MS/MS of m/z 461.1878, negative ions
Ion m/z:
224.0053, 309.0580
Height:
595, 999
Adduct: [M+Cl]-
Candidate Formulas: C22H27FN6O2 (+1.0 ppm), C16H33Cl2FN8 (-1.2 ppm), C21H32ClFN4O2 (-3.2 ppm); 57 CHNOPSFCl formulas within 5 ppm
Formula: C22H27FN6O2
Groups: amide, tertiary amine, benzene ring, pyridine, piperazine, imidazole, aryl fluoride
Smiles: CCN1CCN(CCNC(=O)Cn2c(=O)n(-c3ccc(F)cc3)c3ncccc32)CC1
Name: N-[2-(4-ETHYLPIPERAZIN-1-YL)ETHYL]-2-[3-(4-FLUOROPHENYL)-2-OXO-1H,2H,3H-IMIDAZO[4,5-B]PYRIDIN-1-YL]ACETAMIDE
Instrument: Orbitrap ID-X
Collision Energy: merged NCE 15/20/60
